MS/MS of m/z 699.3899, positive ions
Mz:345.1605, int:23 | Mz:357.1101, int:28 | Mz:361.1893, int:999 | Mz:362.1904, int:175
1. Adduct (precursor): [2M+Na]+
2. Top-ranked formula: C21H26N2O2
3. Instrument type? Bruker timsTOF Pro 2
4. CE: 40 eV
5. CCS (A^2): 266.1
